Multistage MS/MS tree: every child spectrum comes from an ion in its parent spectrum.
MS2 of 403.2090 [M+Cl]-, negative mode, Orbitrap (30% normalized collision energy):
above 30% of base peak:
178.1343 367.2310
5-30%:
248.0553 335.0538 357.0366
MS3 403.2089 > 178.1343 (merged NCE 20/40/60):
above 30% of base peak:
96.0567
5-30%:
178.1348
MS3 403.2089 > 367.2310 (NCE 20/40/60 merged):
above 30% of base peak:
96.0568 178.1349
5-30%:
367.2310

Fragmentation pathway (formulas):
C19H30ClF2N4O- -(C9H14ClF2NO)-> C10H16N3-
C19H30ClF2N4O- -(ClH)-> C19H29F2N4O-
Q: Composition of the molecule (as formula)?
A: C19H30F2N4O
Q: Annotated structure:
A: Cc1cn(C2CCCCC2)nc1NC(=O)NC(C)C1CCC(F)(F)CC1
